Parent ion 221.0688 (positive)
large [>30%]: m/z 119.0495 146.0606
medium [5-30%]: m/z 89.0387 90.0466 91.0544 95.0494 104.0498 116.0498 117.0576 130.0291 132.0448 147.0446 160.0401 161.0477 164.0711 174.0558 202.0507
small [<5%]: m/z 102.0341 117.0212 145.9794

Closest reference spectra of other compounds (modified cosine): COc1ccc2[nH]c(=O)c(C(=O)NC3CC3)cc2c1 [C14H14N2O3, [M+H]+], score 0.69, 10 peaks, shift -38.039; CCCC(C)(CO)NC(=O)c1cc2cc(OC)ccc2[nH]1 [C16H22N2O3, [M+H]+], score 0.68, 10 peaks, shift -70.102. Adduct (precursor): [M]+. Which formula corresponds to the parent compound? C11H11NO4. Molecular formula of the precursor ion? C11H11NO4+. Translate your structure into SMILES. COc1cc(OC)c2[nH]c(C(=O)O)cc2c1. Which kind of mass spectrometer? Orbitrap ID-X. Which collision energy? NCE 60%.
